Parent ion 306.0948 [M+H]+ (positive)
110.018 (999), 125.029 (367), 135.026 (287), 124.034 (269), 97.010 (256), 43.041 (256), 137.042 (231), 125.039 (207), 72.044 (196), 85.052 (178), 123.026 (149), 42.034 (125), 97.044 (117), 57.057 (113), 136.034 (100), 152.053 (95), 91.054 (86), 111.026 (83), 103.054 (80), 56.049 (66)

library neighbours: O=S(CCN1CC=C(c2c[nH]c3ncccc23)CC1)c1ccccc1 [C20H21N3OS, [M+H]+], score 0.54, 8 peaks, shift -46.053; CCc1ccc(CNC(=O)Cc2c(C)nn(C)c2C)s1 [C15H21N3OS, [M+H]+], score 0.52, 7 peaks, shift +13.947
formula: C16H16FNO2S
rdbe: 9
smiles: O=C(COc1ccc(F)cc1)N1CCC(c2ccsc2)C1
instrument: Orbitrap ID-X
collision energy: 60% (normalized)
